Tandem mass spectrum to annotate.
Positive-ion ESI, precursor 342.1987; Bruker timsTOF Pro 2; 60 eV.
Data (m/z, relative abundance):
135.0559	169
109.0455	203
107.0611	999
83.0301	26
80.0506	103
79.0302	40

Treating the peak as [M+H]+ leaves a neutral of 342.1987 - 1.0073 = 341.1914 Da.
Elemental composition C20H24FN3O (+3.2 ppm, RDBE 10), picked from 29 formulas within 10 ppm.
Major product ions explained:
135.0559 C7H7N2O+, loss of C13H18FN
109.0455 C7H6F+, loss of C13H19N3O; fluorobenzyl
Putative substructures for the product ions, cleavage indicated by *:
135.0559 *C(=O)CCc1ccncn1
109.0455 *Cc1ccccc1F
Our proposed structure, O=C(CCc1ccncn1)N(Cc1ccccc1F)C1CCCCC1, matches the formula C20H24FN3O.
